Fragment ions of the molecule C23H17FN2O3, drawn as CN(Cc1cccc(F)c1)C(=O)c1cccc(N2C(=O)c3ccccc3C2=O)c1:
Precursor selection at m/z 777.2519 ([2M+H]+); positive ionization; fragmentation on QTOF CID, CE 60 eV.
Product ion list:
strong (>30%): 109.0448 [C7H6F+] 389.1295 [C23H18FN2O3+]
medium (5-30%): 263.0811 [C16H11N2O2+] 358.0873 [C22H13FNO3+]
Ion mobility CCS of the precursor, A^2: 265.2
